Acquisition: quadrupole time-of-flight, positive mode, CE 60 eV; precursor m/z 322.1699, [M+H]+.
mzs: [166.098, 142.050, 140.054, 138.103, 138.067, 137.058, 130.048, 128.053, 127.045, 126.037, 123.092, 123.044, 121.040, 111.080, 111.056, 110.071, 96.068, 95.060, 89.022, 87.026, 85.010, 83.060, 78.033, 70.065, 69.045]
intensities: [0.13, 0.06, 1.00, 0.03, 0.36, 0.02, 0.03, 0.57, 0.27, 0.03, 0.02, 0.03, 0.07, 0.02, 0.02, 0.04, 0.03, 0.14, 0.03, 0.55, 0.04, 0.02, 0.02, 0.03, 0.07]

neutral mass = 321.1623
precursor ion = C15H24N5OS+
formula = C15H23N5OS
smiles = CCn1nc(C)c(NC(=O)NCCc2nc(C)c(C)s2)c1C
